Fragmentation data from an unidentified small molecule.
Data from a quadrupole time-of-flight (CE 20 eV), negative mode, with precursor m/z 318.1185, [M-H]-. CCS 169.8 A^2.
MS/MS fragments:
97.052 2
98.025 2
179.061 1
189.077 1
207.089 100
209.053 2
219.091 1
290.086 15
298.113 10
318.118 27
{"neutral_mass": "319.1256", "formula": "C12H16F3N5O2", "smiles": "CCn1cnnc1CNC(=O)C1CC(=O)N(CC(F)(F)F)C1"}
